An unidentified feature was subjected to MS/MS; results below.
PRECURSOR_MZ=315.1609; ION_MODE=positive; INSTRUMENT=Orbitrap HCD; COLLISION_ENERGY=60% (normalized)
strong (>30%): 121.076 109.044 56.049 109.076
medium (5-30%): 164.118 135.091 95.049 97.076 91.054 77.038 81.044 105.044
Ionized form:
[M+H]+
Empirical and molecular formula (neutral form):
C17H19FN4O
Output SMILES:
c12cc(C3CC3)nn1CCN(C(=O)NCc1ccc(F)cc1)C2
